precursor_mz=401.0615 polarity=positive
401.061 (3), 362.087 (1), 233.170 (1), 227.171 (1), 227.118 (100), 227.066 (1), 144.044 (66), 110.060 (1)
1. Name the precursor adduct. [M+H]+
2. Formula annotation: C18H17BrN4O2
3. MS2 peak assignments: 227.118 C14H15N2O+, 144.044 C9H6NO+
4. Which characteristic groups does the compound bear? amide; pyridine; piperidine; pyrimidine; aryl bromide
5. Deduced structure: O=C(c1cc2ccccn2c1)N1CCCC(Oc2ncc(Br)cn2)C1
6. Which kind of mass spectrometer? Orbitrap ID-X
7. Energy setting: NCE 20%
